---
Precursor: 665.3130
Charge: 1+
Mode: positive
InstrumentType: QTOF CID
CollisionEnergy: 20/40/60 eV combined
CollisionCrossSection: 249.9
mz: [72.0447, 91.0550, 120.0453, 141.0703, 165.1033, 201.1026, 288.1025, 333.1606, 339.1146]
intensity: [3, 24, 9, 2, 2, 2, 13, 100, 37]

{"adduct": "[2M+H]+", "formula": "C21H20N2O2", "fragments": "333.1606 C21H21N2O2+; 288.1025 C19H14NO2+; 91.0550 C7H7+", "smiles": "CN(C)C(=O)c1ccc(NC(=O)Cc2cccc3ccccc23)cc1"}
